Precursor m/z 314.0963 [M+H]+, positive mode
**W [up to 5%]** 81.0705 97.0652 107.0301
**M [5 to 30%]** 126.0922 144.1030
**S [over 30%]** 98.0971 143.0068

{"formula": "C15H17ClFNO3", "fragments": "143.0068 C7H5ClF+, 126.0922 C7H12NO+, 98.0971 C6H12N+", "smiles": "CC1CCC(C(=O)O)CN1C(=O)Cc1c(F)cccc1Cl", "instrument": "Bruker timsTOF Pro 2", "collision_energy": "40 eV"}
